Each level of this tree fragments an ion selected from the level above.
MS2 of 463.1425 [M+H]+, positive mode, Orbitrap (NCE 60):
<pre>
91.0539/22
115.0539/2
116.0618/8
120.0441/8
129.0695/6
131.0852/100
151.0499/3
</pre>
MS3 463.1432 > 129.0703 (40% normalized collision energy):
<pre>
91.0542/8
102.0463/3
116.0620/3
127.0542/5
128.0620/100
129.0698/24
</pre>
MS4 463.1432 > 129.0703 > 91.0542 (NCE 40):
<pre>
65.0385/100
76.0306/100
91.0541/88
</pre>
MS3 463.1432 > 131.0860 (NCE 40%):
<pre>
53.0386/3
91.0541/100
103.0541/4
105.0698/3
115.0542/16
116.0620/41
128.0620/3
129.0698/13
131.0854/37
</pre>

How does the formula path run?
C24H23N4O4S+ -(C14H14N4O4S)-> C10H9+ -(C3H2)-> C7H7+
C24H23N4O4S+ -(C14H12N4O4S)-> C10H11+
Formula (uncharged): C24H22N4O4S
Q: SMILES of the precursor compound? O=C(NCc1ccc2c(c1)CCC2)c1ccc(NS(=O)(=O)c2ccc3[nH]c(=O)[nH]c3c2)cc1
